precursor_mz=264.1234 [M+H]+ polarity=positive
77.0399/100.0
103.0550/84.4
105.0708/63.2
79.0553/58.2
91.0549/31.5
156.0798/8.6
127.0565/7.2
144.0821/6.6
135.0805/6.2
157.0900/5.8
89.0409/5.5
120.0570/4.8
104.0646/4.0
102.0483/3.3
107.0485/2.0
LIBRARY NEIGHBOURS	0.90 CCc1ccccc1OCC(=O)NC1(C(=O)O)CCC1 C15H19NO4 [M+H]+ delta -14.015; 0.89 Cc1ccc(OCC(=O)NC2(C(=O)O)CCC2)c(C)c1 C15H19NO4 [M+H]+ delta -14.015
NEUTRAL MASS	263.1158
CANDIDATE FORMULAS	C7H17N7O2S (-1.2 ppm), C14H17NO4 (+1.4 ppm), C15H13N5 (-3.7 ppm), C15H18FNS (+6.6 ppm); 14 CHNOPSFCl formulas within 10 ppm
FORMULA	C14H17NO4
FRAGMENTS	105.0708 C8H9+, 103.0550 C8H7+, 91.0549 C7H7+, 79.0553 C6H7+, 77.0399 C6H5+
SMILES	CCc1ccccc1OCC(=O)NC1(C(=O)O)CC1
INSTRUMENT	Bruker timsTOF Pro 2
COLLISION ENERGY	60 eV
CCS	161.0
